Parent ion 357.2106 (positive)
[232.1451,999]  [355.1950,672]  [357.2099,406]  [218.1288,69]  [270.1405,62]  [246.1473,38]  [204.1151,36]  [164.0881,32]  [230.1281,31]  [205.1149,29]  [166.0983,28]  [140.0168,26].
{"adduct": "[M+H]+", "formula": "C17H26F2N4O2", "fragments": "230.1281 C13H16N3O+, 218.1288 C12H16N3O+, 164.0881 C7H12F2NO+", "smiles": "FC(F)COCCN1CCC(c2nccc(N3CCOCC3)n2)CC1", "name": "4-(2-{1-[2-(2,2-difluoroethoxy)ethyl]piperidin-4-yl}pyrimidin-4-yl)morpholine", "instrument": "Bruker timsTOF Pro 2", "collision_energy": "40 eV", "ccs": "184.0"}
